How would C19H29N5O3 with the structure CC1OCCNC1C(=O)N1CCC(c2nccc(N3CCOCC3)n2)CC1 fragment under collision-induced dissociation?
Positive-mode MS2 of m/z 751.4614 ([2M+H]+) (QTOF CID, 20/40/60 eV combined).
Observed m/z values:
(100.076 8) "C5H10NO+";(249.171 20) "C13H21N4O+";(376.235 100) "C19H30N5O3+"
Ion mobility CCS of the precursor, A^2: 271.4
